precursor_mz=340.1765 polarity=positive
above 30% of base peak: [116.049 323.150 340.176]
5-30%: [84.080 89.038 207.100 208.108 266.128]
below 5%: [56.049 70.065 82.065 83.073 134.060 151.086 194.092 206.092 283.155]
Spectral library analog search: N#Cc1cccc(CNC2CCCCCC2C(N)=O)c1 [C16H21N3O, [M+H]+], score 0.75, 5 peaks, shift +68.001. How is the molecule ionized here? [M+H]+. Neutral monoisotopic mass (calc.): 339.1695. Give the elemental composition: C18H21N5O2. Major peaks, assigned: 323.150 C18H19N4O2+; 266.128 C16H16N3O+; 116.049 C8H6N+; 89.038 C7H5+; 84.080 C5H10N+. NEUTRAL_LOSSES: H3N (ammonia) to 323.150. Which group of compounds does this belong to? Benzene and substituted derivatives / Benzonitriles. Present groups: primary amine; nitrile; benzene ring; piperidine; pyrimidine. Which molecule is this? Alogliptin. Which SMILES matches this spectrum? Cn1c(=O)cc(N2CCCC(N)C2)n(Cc2ccccc2C#N)c1=O. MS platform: Orbitrap ID-X. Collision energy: stepped or merged NCE 20/30/60.
